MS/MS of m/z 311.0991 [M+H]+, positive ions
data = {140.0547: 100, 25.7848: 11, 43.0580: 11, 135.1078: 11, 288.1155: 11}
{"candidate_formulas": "C18H12F2N2O (+0.2 ppm), C13H18N4OS2 (-1.2 ppm), C10H16F2N4O3S (+2.3 ppm), C14H19N2O2PS (+4.3 ppm), C12H15ClN6O2 (-8.6 ppm); 59 CHNOPSFCl formulas within 10 ppm", "formula": "C13H18N4OS2", "groups": "urea, thiazole", "smiles": "CCC(NC(=O)NCc1csc(C)n1)c1nc(C)cs1", "instrument": "Bruker timsTOF Pro 2", "collision_energy": "20/40/60 eV combined", "ccs": "120.8"}
